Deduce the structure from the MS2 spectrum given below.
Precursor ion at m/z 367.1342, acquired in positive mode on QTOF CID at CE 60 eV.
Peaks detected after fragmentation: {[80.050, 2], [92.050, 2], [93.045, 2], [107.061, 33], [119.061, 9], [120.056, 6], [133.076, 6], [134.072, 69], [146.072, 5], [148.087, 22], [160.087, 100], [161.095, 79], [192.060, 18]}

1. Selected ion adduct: [M+H]+
2. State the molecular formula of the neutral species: C18H18N6OS
3. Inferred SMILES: COc1ccc(-c2nnc(SCc3cn4c(C)cc(C)nc4n3)[nH]2)cc1
